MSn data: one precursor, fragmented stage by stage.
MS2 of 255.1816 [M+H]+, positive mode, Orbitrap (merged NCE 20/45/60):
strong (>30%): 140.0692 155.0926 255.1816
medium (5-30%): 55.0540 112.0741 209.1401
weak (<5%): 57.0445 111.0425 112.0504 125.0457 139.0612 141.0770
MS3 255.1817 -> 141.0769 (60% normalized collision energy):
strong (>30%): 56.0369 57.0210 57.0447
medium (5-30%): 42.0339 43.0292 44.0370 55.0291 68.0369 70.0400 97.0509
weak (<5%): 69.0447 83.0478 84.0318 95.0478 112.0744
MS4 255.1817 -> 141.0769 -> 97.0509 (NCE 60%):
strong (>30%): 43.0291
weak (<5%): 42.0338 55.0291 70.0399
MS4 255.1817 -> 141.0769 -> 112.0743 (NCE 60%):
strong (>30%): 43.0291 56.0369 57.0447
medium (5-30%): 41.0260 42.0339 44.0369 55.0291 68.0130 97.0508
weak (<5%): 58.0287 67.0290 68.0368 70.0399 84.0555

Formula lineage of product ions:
C12H23N4O2+ -(C7H14O)-> C5H9N4O+ -(C2H4O)-> C3H5N4+
C12H23N4O2+ -(C7H14O)-> C5H9N4O+ -(CHO)-> C4H8N4+
Provide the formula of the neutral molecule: C12H22N4O2. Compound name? Interferon receptor agonist. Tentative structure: CCCCC(CO)Nc1nc(NC)ncc1OC.
